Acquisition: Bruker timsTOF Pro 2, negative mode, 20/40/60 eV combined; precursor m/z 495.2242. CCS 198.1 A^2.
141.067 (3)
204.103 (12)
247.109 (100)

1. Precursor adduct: [2M-H]-
2. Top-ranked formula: C13H16N2O3
3. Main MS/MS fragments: 247.109 C13H15N2O3-, 204.103 C12H14NO2-
4. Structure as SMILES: CC1NC(=O)N(Cc2cccc(O)c2)C(=O)C1C
5. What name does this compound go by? 3-[(3-hydroxyphenyl)methyl]-5,6-dimethyl-1,3-diazinane-2,4-dione
